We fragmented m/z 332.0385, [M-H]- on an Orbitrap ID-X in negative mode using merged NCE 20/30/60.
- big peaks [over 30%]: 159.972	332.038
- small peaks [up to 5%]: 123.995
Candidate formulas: C17H13F2NS2 (+0.1 ppm), C14H12ClN5OS (+2.0 ppm), C13H17Cl2N3OS (-3.5 ppm), C10H11N3O10 (+4.0 ppm), C8H13F2N3O7S (+4.7 ppm); 43 CHNOPSFCl formulas within 5 ppm. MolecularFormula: C13H17Cl2N3OS. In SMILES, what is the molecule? S=C(NCCN1CCOCC1)Nc1ccc(Cl)c(Cl)c1. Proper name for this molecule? N-(3,4-dichlorophenyl)-N'-[2-(4-morpholinyl)ethyl]thiourea.
